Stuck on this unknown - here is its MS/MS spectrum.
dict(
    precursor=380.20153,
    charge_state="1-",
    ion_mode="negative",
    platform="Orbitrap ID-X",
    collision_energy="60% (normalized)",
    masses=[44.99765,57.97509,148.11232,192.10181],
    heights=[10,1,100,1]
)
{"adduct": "[M+HCOO]-", "formula": "C18H29N3OS", "smiles": "CCCCc1ccc(NC(=S)NCCCN2CCOCC2)cc1"}
